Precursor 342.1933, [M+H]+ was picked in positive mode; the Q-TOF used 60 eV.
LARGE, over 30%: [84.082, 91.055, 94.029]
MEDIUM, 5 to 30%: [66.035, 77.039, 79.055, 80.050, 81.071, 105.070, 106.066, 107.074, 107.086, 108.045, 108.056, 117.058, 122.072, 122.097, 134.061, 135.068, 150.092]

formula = C18H23N5O2
smiles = CC(C)Cc1cc(C(=O)N2CCN(c3ncccn3)CC2)cc(O)n1
